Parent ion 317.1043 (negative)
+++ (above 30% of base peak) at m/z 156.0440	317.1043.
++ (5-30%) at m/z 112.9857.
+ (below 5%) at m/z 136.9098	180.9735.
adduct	[M-H]-
candidate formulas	C18H14N4O2 (-0.3 ppm), C12H21F3O4S (+1.0 ppm), C10H18N6O4S (+1.7 ppm), C11H20F2O8 (-3.3 ppm); 32 CHNOPSFCl formulas within 5 ppm
formula	C18H14N4O2
smiles	c1ccc2c(c1)OCCC2c1nc(-c2ccc3nc[nH]c3c2)no1
instrument	Orbitrap ID-X
collision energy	NCE 20%
